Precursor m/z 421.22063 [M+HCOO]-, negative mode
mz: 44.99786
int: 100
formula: C18H28N6O3
smiles: Cc1nn(CCO)c(C)c1CNC1CCN(c2cc(=O)n(C)c(=O)n2C)C1
instrument: Orbitrap ID-X
collision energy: NCE 15%
